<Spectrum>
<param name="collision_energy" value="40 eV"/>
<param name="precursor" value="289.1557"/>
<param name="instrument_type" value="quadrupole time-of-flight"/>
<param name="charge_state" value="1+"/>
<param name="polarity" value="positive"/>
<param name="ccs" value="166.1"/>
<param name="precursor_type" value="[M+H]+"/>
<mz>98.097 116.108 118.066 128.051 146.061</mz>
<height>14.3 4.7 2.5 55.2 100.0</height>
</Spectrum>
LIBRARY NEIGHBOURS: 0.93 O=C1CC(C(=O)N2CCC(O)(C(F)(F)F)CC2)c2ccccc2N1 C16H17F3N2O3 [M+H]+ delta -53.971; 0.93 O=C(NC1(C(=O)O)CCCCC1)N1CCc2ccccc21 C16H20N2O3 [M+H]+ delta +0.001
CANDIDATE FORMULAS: C9H20N8OS (+1.2 ppm), C16H20N2O3 (+3.6 ppm), C11H21ClN6O (+6.5 ppm), C11H18F2N6O (-9.0 ppm), C13H21F5O (-9.8 ppm); 22 CHNOPSFCl formulas within 10 ppm
FORMULA: C16H20N2O3
FRAGMENTS: 146.061 C9H8NO+, 128.051 C9H6N+, 116.108 C6H14NO+, 98.097 C6H12N+
SMILES: CC1CN(C(=O)C2CC(=O)Nc3ccccc32)CCC1O
